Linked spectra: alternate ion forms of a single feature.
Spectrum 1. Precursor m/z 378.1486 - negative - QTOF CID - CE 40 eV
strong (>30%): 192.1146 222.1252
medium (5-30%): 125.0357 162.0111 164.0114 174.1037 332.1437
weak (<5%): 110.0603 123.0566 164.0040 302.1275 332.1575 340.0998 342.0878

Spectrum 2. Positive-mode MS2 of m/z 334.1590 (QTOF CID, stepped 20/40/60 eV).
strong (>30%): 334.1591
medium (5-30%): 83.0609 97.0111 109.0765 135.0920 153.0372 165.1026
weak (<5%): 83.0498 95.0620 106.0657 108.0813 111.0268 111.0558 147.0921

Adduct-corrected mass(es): 333.1504 from 378.1486 as [M+HCOO]-; 333.1517 from 334.1590 as [M+H]+.
State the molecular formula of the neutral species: C17H23N3O2S. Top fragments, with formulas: from the [M+HCOO]- precursor, 332.1437 C17H22N3O2S-, 222.1252 C11H16N3O2-, 192.1146 C10H14N3O-, 174.1037 C10H12N3-, 110.0603 C6H8NO-. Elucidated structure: Cn1cncc1C1CC(NC(=O)CCCc2cccs2)CCO1.
